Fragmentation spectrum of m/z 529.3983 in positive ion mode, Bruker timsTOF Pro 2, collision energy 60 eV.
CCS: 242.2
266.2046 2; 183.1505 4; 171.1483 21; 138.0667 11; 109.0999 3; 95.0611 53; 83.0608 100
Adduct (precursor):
[2M+H]+
From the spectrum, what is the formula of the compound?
C14H24N4O
Q: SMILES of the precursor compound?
Cc1n[nH]cc1CNC(=O)NCC1CCC(C)CC1
